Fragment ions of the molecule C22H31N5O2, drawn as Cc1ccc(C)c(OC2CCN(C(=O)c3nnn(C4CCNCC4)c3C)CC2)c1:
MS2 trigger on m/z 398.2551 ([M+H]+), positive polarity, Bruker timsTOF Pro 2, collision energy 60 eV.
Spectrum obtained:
77.040 = 14 C6H5+ | 79.056 = 14 C6H7+ | 80.051 = 14 C5H6N+ | 82.066 = 100 C5H8N+ | 84.046 = 26 C4H6NO+ | 84.082 = 79 C5H10N+ | 91.056 = 10 C7H7+ | 94.066 = 13 C6H8N+ | 103.055 = 11 C8H7+ | 105.071 = 64 C8H9+ | 108.082 = 32 | 110.036 = 17 C4H4N3O+ | 124.077 = 14 | 135.085 = 23 | 136.077 = 58 | 137.108 = 15
